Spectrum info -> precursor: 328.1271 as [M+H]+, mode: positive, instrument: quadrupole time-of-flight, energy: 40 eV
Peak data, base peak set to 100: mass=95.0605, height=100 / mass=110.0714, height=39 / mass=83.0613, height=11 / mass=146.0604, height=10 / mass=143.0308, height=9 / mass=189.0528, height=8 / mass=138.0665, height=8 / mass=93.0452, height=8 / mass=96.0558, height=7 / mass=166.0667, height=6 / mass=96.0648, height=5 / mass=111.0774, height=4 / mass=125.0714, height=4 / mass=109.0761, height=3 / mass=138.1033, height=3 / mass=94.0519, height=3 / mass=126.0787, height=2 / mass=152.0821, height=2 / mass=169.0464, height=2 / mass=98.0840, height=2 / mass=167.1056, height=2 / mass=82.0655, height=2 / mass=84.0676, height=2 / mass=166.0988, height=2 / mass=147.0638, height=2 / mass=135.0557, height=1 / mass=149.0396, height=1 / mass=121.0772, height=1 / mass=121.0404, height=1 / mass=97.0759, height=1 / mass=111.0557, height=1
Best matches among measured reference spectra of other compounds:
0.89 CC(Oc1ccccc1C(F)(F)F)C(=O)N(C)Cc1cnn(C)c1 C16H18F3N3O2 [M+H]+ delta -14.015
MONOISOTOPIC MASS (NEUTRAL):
327.1195
So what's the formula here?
C15H16F3N3O2
Key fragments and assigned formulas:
189.0528 C9H8F3O+; 146.0604 C9H8NO+; 143.0308 C7H5F2O+; 138.0665 C6H8N3O+; 110.0714 C5H8N3+; 95.0605 C5H7N2+; 93.0452 C5H5N2+; 83.0613 C4H7N2+
Structure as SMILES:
Cc1n[nH]cc1CNC(=O)C(C)Oc1ccccc1C(F)(F)F
